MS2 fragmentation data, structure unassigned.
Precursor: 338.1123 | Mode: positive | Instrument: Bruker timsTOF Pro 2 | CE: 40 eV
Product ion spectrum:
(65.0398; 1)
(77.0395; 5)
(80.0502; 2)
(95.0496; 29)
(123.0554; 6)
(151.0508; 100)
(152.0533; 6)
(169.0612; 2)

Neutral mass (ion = [M+H]+): 338.1123 - 1.0073 = 337.1050 Da.
Mass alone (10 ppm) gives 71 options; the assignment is C16H14F3N3O2, error +3.6 ppm, RDBE 10.
Reading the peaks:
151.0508 C7H7N2O2+, loss of C9H8F3N
123.0554 C6H7N2O+, loss of C10H8F3NO
Our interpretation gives 5,6-dimethyl-4-(5,6,7-trifluoro-1,2,3,4-tetrahydroquinoline-1-carbonyl)-2,3-dihydropyridazin-3-one (C16H14F3N3O2): Cc1n[nH]c(=O)c(C(=O)N2CCCc3c2cc(F)c(F)c3F)c1C
